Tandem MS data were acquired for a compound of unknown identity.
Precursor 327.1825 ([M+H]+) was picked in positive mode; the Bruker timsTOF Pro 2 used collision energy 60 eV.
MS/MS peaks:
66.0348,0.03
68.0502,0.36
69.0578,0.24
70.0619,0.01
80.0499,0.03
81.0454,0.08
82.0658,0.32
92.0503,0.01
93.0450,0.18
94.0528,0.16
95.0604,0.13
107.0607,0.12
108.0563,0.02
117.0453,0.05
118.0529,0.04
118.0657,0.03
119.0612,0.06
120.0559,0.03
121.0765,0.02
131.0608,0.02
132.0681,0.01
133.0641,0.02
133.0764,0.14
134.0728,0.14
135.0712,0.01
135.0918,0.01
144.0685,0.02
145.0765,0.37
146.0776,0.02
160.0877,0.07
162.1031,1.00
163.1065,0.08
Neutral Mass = 326.1743
Precursor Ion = C18H23N4O2+
Formula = C18H22N4O2
Smiles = COc1ccc(C)cc1NC(=O)C1CCCN1Cc1ncccn1
